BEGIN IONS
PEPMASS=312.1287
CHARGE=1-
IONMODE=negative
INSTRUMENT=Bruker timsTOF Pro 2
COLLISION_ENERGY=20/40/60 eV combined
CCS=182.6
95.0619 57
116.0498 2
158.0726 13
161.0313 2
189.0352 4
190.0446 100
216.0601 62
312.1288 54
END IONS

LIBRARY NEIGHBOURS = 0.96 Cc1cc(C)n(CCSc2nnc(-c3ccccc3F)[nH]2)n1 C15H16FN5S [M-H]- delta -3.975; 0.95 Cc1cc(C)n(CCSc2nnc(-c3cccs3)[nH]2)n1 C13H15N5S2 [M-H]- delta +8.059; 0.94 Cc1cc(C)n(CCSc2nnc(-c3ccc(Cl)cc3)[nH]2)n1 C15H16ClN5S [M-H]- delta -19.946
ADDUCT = [M-H]-
FORMULA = C16H19N5S
GROUPS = thioether, benzene ring, pyrazole
SMILES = Cc1ccc(-c2nnc(SCCn3nc(C)cc3C)[nH]2)cc1
